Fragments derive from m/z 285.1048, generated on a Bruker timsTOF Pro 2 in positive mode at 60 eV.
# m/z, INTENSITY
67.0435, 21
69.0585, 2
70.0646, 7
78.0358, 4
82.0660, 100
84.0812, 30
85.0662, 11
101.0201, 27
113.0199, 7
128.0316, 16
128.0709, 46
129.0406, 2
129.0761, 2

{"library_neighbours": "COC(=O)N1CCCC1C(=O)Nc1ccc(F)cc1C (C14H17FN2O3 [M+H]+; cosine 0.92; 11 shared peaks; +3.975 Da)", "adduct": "[M+H]+", "candidate_formulas": "C13H14F2N2O3 (+1.0 ppm), C10H15F3N2O4 (-3.1 ppm), C10H21ClN2O3S (+4.9 ppm), C7H17ClN6O4 (-8.6 ppm); 31 CHNOPSFCl formulas within 10 ppm", "formula": "C13H14F2N2O3", "smiles": "COC(=O)N1CCCC1C(=O)Nc1ccc(F)c(F)c1"}
